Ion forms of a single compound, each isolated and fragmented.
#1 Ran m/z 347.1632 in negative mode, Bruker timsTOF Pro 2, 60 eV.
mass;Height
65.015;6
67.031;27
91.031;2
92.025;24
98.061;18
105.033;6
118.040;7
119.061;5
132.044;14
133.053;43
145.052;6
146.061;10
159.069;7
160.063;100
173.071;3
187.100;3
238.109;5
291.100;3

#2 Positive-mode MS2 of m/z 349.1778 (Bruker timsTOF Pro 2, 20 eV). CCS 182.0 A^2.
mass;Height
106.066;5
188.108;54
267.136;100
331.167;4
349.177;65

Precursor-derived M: 348.1705 from 347.1632 as [M-H]-; 348.1705 from 349.1778 as [M+H]+.
Predicted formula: C19H20N6O. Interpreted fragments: from the [M+H]+ precursor, 331.167 C19H19N6+; 267.136 C14H15N6+; 188.108 C12H14NO+; 106.066 C7H8N+. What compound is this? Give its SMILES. O=C(Nc1cccc(CNc2cncc(-n3cccn3)n2)c1)C1CCC1. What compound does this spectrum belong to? N-[3-({[6-(1H-pyrazol-1-yl)pyrazin-2-yl]amino}methyl)phenyl]cyclobutanecarboxamide.
